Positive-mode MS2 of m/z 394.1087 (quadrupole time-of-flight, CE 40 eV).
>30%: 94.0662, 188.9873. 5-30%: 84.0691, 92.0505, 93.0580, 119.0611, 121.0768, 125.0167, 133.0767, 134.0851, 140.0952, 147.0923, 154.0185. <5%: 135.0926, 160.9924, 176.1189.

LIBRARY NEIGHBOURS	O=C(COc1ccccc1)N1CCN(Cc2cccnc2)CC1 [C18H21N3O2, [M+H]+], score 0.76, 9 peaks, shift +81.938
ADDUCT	[M+H]+
FORMULA	C19H21Cl2N3O2
FRAGMENTS	188.9873 C8H7Cl2O+, 94.0662 C6H8N+, 92.0505 C6H6N+
RDBE	10
SMILES	CC(Oc1cccc(Cl)c1Cl)C(=O)N1CCN(Cc2cccnc2)CC1
NAME	2-(2,3-dichlorophenoxy)-1-{4-[(pyridin-3-yl)methyl]piperazin-1-yl}propan-1-one
